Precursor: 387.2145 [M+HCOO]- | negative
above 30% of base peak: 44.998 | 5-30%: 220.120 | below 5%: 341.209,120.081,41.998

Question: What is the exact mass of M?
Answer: 342.2168
Question: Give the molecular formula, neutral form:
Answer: C18H26N6O
Question: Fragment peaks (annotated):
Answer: 341.209 C18H25N6O-, 220.120 C10H14N5O-
Question: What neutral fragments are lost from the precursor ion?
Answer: CH2O2 (formic acid from the adduct) to 341.209
Question: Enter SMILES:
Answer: c1(C)ccc(NC(=O)NCCNc2nc(C)cc(N(C)C)n2)cc1C
Question: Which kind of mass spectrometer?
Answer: Orbitrap ID-X
Question: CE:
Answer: NCE 15/20/60 merged
